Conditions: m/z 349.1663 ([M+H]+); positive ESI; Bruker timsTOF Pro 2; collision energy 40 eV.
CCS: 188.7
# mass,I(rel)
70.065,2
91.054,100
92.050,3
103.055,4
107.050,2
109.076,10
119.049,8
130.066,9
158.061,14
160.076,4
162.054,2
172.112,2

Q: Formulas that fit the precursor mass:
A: C13H25F4N2O2P (+0.1 ppm), C20H20N4O2 (+1.1 ppm), C12H24N6O4S (+3.0 ppm), C10H27ClFN6O2P (-4.4 ppm), C17H24N4O2S (-8.5 ppm); 62 CHNOPSFCl formulas within 10 ppm
Q: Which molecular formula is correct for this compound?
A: C20H20N4O2
Q: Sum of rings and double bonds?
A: 13
Q: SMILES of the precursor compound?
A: O=C(c1cn(Cc2ccccc2)nn1)N1CCC(Oc2ccccc2)C1
Q: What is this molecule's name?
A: 1-benzyl-4-(3-phenoxypyrrolidine-1-carbonyl)-1H-1,2,3-triazole
